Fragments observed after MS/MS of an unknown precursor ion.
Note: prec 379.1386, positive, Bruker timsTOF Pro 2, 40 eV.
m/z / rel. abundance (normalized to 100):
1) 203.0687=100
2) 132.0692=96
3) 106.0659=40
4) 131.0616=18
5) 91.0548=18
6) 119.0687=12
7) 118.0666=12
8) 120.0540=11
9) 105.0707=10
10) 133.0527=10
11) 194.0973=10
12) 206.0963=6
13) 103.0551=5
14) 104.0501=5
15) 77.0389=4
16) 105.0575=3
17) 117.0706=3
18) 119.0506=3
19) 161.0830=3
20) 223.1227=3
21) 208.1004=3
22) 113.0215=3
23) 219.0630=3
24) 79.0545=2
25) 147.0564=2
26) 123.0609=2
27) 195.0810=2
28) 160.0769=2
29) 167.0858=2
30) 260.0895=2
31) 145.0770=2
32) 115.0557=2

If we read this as [M+H]+, the neutral should be 379.1386 - 1.0073 = 378.1313 Da.
formula_candidates=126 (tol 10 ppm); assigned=C18H17F3N4O2; error=+2.5 ppm; rdbe=11
Assign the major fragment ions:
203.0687 C10H10F3O+, loss of C8H8N4O
120.0540 C6H6N3+, loss of C12H12F3NO2
77.0389 C6H5+, loss of C12H13F3N4O2; phenyl
Each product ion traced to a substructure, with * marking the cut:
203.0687 *Cc1ccc(COCC(F)(F)F)cc1
120.0540 *n1nnc2ccccc21
77.0389 *c1ccc(*)cc1
Result: 2-(1H-1,2,3-benzotriazol-1-yl)-N-({4-[(2,2,2-trifluoroethoxy)methyl]phenyl}methyl)acetamide | C18H17F3N4O2 | C(NC(=O)Cn1nnc2ccccc21)c1ccc(COCC(F)(F)F)cc1
